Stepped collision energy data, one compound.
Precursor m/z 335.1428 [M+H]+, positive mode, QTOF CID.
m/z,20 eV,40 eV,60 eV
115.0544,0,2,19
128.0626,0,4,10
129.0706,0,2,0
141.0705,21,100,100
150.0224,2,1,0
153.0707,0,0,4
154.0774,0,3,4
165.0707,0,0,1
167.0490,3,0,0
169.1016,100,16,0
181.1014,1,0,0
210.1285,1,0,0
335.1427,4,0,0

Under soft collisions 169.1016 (C13H13+) leads; under hard collisions 141.0705 (C11H9+) leads.
- Major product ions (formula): 169.1016 C13H13+; 141.0705 C11H9+
- Formula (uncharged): C17H22N2O3S
- Enter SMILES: CC(Cc1ccc2ccccc2c1)NC(=O)CS(=O)(=O)N(C)C
